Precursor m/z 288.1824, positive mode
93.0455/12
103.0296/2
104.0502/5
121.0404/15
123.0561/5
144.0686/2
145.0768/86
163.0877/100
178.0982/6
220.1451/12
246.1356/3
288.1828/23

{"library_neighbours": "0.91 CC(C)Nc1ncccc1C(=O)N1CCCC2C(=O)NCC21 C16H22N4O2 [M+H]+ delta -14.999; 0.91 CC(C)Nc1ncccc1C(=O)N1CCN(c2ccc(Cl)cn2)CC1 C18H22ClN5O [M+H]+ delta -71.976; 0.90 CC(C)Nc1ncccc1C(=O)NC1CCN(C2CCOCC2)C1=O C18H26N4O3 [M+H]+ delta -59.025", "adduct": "[M+H]+", "formula": "C15H21N5O", "fragments": "220.1451 C12H18N3O+, 163.0877 C9H11N2O+, 145.0768 C9H9N2+, 121.0404 C6H5N2O+, 93.0455 C5H5N2+", "rdbe": "8", "smiles": "CC(C)Nc1ncccc1C(=O)N(C)CCn1cccn1", "name": "N-methyl-2-[(propan-2-yl)amino]-N-[2-(1H-pyrazol-1-yl)ethyl]pyridine-3-carboxamide", "instrument": "Bruker timsTOF Pro 2", "collision_energy": "stepped 20/40/60 eV", "ccs": "163.1"}
